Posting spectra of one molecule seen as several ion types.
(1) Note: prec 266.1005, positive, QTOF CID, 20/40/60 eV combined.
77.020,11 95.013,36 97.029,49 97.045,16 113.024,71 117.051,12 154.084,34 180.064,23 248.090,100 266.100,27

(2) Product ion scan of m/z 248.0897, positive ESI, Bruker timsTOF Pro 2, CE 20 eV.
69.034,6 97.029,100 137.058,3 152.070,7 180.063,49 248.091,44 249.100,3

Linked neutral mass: 265.0932 from 266.1005 as [M+H]+, 265.0930 from 248.0897 as [M+H-H2O]+
- Chemical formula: C11H14F3NO3
- Product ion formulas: from the [M+H-H2O]+ precursor, 180.063 C7H9F3NO+; 152.070 C8H10NO2+; 97.029 C5H5O2+; 69.034 C4H5O+
- Predicted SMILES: O=C(O)C1(C(=O)N2CCCC(C(F)(F)F)C2)CC1
